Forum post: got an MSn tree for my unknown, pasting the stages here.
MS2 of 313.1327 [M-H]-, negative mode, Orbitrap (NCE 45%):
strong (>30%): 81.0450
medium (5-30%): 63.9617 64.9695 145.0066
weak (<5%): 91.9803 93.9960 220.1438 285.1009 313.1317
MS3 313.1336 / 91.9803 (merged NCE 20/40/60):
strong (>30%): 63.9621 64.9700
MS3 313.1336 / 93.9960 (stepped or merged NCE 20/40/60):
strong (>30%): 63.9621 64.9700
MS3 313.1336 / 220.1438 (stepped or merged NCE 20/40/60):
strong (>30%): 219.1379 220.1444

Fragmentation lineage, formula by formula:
C13H21N4O3S-, minus C12H19N3O gives CH2NO2S-
C13H21N4O3S-, minus C12H17N3O gives CH4NO2S-
Predicted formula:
C13H22N4O3S
Structure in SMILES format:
Cn1cc(S(=O)(=O)NCC2(N3CCOCC3)CCC2)cn1
